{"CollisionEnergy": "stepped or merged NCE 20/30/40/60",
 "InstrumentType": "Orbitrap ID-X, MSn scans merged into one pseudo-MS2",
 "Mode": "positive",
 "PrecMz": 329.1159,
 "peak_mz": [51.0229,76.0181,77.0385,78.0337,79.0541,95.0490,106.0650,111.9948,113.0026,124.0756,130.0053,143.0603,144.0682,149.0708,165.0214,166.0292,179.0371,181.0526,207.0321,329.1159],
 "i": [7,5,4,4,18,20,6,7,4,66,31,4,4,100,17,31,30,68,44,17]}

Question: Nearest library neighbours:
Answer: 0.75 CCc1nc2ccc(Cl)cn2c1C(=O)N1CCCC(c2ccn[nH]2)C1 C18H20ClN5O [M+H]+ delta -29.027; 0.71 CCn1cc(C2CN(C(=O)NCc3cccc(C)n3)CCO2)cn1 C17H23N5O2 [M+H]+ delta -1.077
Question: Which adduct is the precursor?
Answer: [M+H]+
Question: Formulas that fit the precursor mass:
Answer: C17H16F4O2 (-0.1 ppm), C17H17ClN4O (-1.4 ppm), C9H19Cl2FN8 (-2.3 ppm), C14H17F5O3 (-3.5 ppm); 34 CHNOPSFCl formulas within 5 ppm
Question: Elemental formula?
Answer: C17H17ClN4O
Question: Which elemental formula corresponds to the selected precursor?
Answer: C17H18ClN4O+
Question: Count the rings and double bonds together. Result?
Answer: 11
Question: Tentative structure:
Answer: CCc1nc2ccc(Cl)cn2c1C(=O)NCc1cc(C)ccn1
